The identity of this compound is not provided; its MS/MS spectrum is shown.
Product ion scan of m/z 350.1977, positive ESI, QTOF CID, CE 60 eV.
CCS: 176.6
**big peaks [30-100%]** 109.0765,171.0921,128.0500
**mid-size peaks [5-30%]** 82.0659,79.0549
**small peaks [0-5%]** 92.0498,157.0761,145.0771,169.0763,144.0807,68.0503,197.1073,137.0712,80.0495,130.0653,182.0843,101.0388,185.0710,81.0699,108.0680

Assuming [M+H]+, subtracting the adduct gives 350.1977 - 1.0073 = 349.1904 Da for the neutral.
The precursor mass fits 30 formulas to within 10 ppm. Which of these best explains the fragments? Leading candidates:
C20H23N5O +0.5 ppm, 100%
C17H24FN5O2 -2.8 ppm, 100%
C18H28N3O2P -4.3 ppm, 100%
C17H27N5OS -9.2 ppm, 100%
Parsimony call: C20H23N5O (+0.5 ppm, RDBE 12) beats C17H24FN5O2, which covers the fragments equally but needs more heteroatom kinds.
Formulas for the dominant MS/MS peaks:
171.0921 C11H11N2+, loss of C9H13N3O
157.0761 C10H9N2+, loss of C10H15N3O
145.0771 C9H9N2+, loss of C11H15N3O
128.0500 C9H6N+, loss of C11H18N4O
109.0765 C6H9N2+, loss of C14H15N3O
92.0498 C6H6N+, loss of C14H18N4O
82.0659 C5H8N+, loss of C15H16N4O
Fragmentation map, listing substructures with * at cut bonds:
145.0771 *N(*)c1ccc2ccccc2n1
128.0500 *c1ccc2ccccc2n1
109.0765 *Cn1nc(C)cc1C
The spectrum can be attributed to 2-(3,5-dimethyl-1H-pyrazol-1-yl)-1-[4-(quinolin-2-yl)piperazin-1-yl]ethan-1-one, C20H23N5O, Cc1cc(C)n(CC(=O)N2CCN(c3ccc4ccccc4n3)CC2)n1.
